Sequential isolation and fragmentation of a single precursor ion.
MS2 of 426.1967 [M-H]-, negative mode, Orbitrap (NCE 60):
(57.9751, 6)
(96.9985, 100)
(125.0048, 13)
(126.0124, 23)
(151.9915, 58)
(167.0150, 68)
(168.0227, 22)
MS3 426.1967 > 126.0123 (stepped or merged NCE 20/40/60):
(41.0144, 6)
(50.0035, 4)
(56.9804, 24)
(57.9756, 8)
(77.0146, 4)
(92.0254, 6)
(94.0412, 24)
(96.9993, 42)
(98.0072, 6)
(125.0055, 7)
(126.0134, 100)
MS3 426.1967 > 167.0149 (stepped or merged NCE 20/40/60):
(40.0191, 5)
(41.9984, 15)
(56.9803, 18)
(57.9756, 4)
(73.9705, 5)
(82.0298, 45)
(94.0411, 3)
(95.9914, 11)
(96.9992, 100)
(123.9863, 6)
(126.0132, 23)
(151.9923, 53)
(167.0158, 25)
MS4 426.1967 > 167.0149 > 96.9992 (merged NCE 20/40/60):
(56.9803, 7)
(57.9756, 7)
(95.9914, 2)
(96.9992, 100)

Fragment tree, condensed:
C22H28N5O2S- -(C18H24N2O2)-> C4H4N3S-
Formula: C22H29N5O2S
Smiles: CC(=O)Nc1ccc(SCCCC(=O)N2CCN(CCc3ccccc3)CC2)nn1
